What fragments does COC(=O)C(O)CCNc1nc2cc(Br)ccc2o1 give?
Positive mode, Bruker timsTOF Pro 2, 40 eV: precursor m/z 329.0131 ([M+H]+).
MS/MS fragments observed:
85.029 (8), 89.024 (3), 99.045 (4), 117.055 (13), 134.048 (5), 154.950 (2), 212.967 (44), 224.967 (100), 250.982 (5), 268.992 (8)
Collision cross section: 163.8
